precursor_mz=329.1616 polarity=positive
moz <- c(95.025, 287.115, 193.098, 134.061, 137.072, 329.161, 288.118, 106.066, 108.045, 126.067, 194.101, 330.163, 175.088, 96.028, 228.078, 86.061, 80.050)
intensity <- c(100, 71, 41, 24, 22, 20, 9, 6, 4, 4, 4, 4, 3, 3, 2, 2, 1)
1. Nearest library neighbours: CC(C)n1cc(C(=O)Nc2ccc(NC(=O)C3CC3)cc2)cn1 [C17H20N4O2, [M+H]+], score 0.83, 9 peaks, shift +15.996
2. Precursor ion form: [M+H]+
3. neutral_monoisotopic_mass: 328.1535
4. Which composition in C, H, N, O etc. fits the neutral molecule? C17H20N4O3
5. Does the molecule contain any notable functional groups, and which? amide, benzene ring, pyrazole
6. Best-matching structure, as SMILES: CNC(=O)C1CN(C(=O)c2ccnn2C(C)C)c2ccccc2O1
7. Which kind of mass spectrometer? Bruker timsTOF Pro 2
8. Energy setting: 20/40/60 eV combined
9. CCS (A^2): 172.4
